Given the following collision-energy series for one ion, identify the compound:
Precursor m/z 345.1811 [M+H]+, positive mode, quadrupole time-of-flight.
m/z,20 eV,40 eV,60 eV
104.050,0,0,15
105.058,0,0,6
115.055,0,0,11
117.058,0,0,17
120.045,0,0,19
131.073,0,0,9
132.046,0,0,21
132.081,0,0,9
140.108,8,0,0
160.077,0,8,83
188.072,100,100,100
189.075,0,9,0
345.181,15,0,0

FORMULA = C19H24N2O4
SMILES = C1CC(=O)N(c2ccc(C(=O)N3CCCCC3CCC(=O)O)cc2)C1
